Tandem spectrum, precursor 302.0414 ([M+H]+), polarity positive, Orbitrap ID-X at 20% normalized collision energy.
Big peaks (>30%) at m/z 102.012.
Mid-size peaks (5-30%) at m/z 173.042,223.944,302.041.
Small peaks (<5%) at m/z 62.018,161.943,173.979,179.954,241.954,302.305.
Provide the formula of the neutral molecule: C14H11N3OS2. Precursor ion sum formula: C14H12N3OS2+. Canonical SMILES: c1cc2ccccc2cc1SCC(=O)Nc1nncs1. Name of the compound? 2-(2-naphthylsulfanyl)-N-(1,3,4-thiadiazol-2-yl)acetamide.
